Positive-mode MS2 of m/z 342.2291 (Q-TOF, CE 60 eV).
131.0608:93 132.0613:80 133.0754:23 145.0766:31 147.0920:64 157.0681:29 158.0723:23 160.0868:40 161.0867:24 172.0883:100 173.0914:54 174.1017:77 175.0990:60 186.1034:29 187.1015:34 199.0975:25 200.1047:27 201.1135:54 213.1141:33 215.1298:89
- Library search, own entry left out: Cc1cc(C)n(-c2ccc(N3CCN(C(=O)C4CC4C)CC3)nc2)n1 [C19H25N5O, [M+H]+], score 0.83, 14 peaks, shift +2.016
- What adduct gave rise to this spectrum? [M+H]+
- Possible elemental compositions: C19H27N5O (+0.8 ppm), C14H33FN3O3P (-7.4 ppm), C12H32N5O4P (+7.7 ppm), C16H31N5OS (-9.1 ppm); 19 CHNOPSFCl formulas within 10 ppm
- So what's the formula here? C19H27N5O
- Sum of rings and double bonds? 9
- Structural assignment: Cc1cc(C)n(-c2ccc(N3CCN(CC4CCOC4)CC3)nc2)n1
